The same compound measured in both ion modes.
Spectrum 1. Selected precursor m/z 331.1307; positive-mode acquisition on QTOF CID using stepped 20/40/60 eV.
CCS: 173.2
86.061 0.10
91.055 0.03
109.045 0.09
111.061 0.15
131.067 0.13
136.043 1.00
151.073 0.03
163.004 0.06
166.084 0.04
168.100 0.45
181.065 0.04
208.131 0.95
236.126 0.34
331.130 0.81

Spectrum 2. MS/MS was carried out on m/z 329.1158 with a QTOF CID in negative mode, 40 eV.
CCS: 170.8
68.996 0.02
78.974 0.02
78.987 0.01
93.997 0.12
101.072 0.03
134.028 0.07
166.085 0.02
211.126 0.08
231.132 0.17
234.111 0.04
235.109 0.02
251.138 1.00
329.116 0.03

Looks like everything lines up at 330.1234 from 331.1307 as [M+H]+, 330.1231 from 329.1158 as [M-H]- neutral.
{"formula": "C12H21F3N2O3S", "fragments": "from the [M+H]+ precursor, 236.126 C11H17F3NO+; 208.131 C10H17F3N+; 168.100 C7H13F3N+; 136.043 C4H10NO2S+; 111.061 C7H8F+", "smiles": "CC(C)(NS(C)(=O)=O)C(=O)NC1CCC(C(F)(F)F)CC1"}
